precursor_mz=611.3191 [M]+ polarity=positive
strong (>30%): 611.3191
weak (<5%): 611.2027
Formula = C42H44ClN2+
Precursor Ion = C42H44ClN2+
Instrument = Orbitrap ID-X
Collision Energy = NCE 20%
